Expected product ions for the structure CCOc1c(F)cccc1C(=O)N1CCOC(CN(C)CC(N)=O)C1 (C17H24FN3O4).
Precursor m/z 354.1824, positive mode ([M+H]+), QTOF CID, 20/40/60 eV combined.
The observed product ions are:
354.183 100 C17H25FN3O4+
309.161 19 C16H22FN2O3+
266.119 5 C14H17FNO3+
167.051 29 C9H8FO2+
149.040 7 C9H6FO+
139.056 29 C8H8FO+
139.020 78 C7H4FO2+
127.087 10 C6H11N2O+
111.024 9 C6H4FO+
109.045 4 C7H6F+
91.054 5 C7H7+
83.029 11 C5H4F+
Collision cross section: 177.2
